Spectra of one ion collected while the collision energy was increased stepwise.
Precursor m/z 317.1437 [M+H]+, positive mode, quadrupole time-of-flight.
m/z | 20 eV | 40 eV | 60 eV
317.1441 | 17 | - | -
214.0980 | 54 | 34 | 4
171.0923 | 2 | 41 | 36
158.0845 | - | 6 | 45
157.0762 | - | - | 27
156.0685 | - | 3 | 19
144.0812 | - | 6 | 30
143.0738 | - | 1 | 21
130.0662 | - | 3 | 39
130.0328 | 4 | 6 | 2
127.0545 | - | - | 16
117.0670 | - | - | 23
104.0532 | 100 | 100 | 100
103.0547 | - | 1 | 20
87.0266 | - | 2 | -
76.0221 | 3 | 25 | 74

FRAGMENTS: 214.0980 C12H12N3O+; 171.0923 C11H11N2+; 158.0845 C10H10N2+; 157.0762 C10H9N2+; 156.0685 C10H8N2+; 130.0662 C9H8N+; 104.0532 C4H10NS+; 103.0547 C8H7+
FORMULA: C16H20N4OS
SMILES: O=C(NCCc1ccc(-n2cccn2)cc1)N1CCSCC1
